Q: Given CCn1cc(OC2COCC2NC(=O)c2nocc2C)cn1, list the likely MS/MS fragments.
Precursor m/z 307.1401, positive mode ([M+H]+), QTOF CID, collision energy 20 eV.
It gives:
110.0239 (5) C5H4NO2+,
125.0714 (11) C6H9N2O+,
127.0505 (5) C5H7N2O2+,
151.0869 (7) C8H11N2O+,
153.0666 (6) C7H9N2O2+,
153.1027 (5) C8H13N2O+,
163.0874 (14) C9H11N2O+,
165.0668 (4) C8H9N2O2+,
181.0979 (66) C9H13N2O2+,
263.1144 (7) C12H15N4O3+,
289.1299 (8) C14H17N4O3+,
307.1405 (100) C14H19N4O4+
CCS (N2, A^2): 167.8
